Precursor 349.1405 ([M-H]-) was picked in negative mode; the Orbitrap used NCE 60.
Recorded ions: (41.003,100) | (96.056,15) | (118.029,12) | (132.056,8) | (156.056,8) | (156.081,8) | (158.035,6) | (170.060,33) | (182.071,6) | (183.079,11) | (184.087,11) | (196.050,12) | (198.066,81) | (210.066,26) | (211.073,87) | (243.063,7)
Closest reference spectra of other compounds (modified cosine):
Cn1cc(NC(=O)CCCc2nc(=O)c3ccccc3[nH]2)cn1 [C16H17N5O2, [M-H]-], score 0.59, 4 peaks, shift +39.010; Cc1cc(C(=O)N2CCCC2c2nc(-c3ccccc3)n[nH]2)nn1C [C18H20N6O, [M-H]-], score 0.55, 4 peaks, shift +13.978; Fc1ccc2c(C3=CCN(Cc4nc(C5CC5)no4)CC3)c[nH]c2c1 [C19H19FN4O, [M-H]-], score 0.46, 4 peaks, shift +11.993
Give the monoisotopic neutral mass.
350.1491
Top-ranked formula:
C18H18N6O2
Equivalents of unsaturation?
13
Does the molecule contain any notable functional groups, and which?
amide, benzene ring, pyrazole, pyrimidine
What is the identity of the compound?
EiM08-38283
SMILES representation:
Cc1nc2c3ccccc3[nH]n2c(=O)c1CCC(=O)Nc1cnn(C)c1
